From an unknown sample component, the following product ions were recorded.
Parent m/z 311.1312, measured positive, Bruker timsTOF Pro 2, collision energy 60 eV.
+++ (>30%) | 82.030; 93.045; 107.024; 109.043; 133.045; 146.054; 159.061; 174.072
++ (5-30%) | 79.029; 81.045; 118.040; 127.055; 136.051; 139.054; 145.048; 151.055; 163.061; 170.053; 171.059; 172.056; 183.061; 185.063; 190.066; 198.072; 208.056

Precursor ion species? [M+H]+
Calculate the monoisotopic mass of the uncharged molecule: 310.1230
Composition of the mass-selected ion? C17H16FN4O+
Exercise: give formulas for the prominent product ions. 174.072 C11H9FN+, 163.061 C7H7N4O+, 159.061 C11H8F+, 146.054 C10H7F+, 133.045 C9H6F+
The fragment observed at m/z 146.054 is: C10H7F+
Seeing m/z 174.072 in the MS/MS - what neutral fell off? C6H7N3O
Which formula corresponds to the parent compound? C17H15FN4O
Compute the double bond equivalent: 12
Which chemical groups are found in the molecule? benzene ring; pyrimidine; aryl fluoride
Assigned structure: Cc1noc2ncnc(N3CC=C(c4ccccc4F)CC3)c12
Compound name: 4-(2-fluorophenyl)-1-{3-methyl-[1,2]oxazolo[5,4-d]pyrimidin-4-yl}-1,2,3,6-tetrahydropyridine
